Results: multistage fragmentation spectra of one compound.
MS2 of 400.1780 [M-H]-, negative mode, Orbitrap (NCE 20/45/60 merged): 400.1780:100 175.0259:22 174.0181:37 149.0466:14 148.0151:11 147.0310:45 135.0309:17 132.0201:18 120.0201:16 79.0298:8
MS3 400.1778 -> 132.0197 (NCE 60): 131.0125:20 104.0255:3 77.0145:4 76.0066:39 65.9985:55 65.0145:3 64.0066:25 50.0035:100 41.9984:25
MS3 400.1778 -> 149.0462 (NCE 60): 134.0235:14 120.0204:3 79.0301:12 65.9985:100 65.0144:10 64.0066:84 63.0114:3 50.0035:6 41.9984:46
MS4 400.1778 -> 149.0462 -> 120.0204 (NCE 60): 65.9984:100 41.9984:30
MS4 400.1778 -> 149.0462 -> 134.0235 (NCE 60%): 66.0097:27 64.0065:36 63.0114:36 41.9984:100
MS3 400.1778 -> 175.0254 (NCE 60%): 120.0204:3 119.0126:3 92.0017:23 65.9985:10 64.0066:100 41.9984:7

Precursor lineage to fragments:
C23H22N5O2- -(C17H20N2O)-> C6H2N3O-
C23H22N5O2- -(C17H17NO)-> C6H5N4O- -(CH3N)-> C5H2N3O-
C23H22N5O2- -(C17H17NO)-> C6H5N4O- -(CH3)-> C5H2N4O-
C23H22N5O2- -(C16H19N)-> C7H3N4O2-
formula	C23H23N5O2
smiles	O=C(Cn1ncc2c(=O)[nH]cnc21)NC(CCCc1ccccc1)c1ccccc1
